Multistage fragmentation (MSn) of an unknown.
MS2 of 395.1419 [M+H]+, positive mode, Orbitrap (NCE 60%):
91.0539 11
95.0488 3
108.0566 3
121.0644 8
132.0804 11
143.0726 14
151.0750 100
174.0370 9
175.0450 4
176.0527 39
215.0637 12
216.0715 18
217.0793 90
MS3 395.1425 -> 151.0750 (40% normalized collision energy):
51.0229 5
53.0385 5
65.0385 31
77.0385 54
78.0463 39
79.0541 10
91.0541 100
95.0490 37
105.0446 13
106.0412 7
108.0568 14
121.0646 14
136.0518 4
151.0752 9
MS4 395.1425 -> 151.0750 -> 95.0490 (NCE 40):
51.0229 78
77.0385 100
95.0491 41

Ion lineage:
C22H23N2O3S+ -(C13H12N2OS)-> C9H11O2+ -(C3H4O)-> C6H7O+
- From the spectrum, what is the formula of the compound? C22H22N2O3S
- Which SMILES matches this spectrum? O(C)c1cc(CC(=O)N2CCc3cc(-c4csc(C)n4)ccc32)cc(OC)c1
- Name: 2-(3,5-DIMETHOXYPHENYL)-1-[5-(2-METHYL-1,3-THIAZOL-4-YL)-2,3-DIHYDRO-1H-INDOL-1-YL]ETHAN-1-ONE
